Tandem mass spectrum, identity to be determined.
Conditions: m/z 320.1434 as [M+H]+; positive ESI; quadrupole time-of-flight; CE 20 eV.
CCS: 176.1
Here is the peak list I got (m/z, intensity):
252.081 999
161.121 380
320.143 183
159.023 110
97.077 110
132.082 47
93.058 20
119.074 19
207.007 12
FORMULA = C16H21N3O2S
NAME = N-cyclopentyl-1,2-dimethyl-N-phenyl-1H-imidazole-4-sulfonamide
SMILES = Cc1nc(S(=O)(=O)N(c2ccccc2)C2CCCC2)cn1C
